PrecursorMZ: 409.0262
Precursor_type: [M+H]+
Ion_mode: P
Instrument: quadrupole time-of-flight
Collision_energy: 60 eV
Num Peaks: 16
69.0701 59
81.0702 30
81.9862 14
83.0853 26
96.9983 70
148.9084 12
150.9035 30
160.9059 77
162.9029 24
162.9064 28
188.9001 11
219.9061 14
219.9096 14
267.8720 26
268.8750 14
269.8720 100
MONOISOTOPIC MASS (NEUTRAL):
408.0177
Assign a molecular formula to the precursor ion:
C14H22BrN2O3S2+
Write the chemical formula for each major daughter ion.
269.8720 C8HBrNOS2+, 160.9059 C4H2BrS+, 83.0853 C6H11+, 81.0702 C6H9+, 69.0701 C5H9+
What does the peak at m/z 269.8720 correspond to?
C8HBrNOS2+
What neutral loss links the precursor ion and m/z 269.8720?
C6H21NO2
Elemental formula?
C14H21BrN2O3S2
Note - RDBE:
5
Which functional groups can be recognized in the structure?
amide; sulfonamide; thiophene; aryl bromide; long alkyl chain
Top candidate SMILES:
NS(=O)(=O)c1cc(C(=O)NCC2CCCCCCC2)sc1Br
Compound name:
5-bromo-N-(cyclooctylmethyl)-4-sulfamoylthiophene-2-carboxamide
